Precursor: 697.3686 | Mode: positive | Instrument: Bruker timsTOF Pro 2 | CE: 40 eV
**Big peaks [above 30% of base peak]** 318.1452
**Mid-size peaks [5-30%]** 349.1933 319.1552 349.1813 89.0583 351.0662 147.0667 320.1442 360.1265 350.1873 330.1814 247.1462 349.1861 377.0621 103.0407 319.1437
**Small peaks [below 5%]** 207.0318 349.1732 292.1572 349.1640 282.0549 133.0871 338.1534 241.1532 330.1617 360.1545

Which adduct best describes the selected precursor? [2M+H]+. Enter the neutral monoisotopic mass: 348.1798. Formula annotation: C17H24N4O4. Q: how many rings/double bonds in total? 8. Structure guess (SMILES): CNC(=O)NC(=O)CNc1cccc(C(=O)N2CCCC(CO)C2)c1.
